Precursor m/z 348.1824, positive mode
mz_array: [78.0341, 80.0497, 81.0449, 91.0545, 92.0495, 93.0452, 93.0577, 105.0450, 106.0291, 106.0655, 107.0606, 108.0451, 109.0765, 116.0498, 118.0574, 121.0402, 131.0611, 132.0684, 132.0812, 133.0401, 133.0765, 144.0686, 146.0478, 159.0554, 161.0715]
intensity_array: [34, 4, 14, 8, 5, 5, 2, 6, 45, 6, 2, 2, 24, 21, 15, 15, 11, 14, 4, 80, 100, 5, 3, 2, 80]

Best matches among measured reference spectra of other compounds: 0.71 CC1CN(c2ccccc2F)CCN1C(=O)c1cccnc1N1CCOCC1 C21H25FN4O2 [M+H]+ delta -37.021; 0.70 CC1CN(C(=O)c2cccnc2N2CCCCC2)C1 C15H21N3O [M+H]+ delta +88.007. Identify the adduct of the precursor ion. [M+H]+. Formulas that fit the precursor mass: C20H21N5O (+1.5 ppm), C16H26FNO6 (+2.0 ppm), C16H29NO5S (-4.4 ppm), C14H26ClN5O3 (+7.8 ppm), C14H25F4NO4 (+9.1 ppm); 40 CHNOPSFCl formulas within 10 ppm. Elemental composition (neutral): C20H21N5O. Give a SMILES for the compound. O=C(c1cccnc1NCCCn1cccn1)N1CCc2ccccc21. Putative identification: 3-(2,3-dihydro-1H-indole-1-carbonyl)-N-[3-(1H-pyrazol-1-yl)propyl]pyridin-2-amine. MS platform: Bruker timsTOF Pro 2. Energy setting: 60 eV. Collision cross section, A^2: 185.2.
